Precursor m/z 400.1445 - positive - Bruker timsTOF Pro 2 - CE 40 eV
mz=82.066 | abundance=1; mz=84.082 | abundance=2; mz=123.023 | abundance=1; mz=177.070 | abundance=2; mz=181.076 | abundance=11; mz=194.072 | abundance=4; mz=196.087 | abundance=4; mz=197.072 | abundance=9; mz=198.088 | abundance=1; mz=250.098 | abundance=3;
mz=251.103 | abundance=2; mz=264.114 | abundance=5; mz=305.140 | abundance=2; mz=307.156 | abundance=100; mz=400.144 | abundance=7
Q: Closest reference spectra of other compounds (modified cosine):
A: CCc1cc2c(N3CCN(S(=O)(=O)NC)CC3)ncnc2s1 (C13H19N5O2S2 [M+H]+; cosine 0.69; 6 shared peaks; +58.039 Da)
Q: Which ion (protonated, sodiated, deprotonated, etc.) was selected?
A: [M+H]+
Q: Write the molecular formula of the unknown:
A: C19H21N5O3S
Q: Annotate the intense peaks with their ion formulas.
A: 307.156 C18H19N4O+; 264.114 C16H14N3O+; 197.072 C12H9N2O+; 196.087 C12H10N3+; 194.072 C12H8N3+
Q: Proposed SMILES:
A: CNS(=O)(=O)N1CCC(c2nc(-c3ccc(-c4ccccc4)nc3)no2)CC1
